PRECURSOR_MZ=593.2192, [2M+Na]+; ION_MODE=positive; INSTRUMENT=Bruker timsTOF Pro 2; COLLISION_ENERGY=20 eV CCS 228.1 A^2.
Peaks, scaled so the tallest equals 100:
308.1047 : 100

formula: C12H19N3O3S
